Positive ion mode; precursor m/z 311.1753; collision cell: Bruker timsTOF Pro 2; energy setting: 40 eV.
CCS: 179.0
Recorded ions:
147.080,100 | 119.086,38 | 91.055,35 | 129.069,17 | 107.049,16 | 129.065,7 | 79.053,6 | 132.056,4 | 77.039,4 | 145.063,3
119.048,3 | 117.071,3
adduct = [M+H]+
formula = C19H22N2O2
smiles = C=CCOc1ccc(CN(C)C(C(N)=O)c2ccccc2)cc1
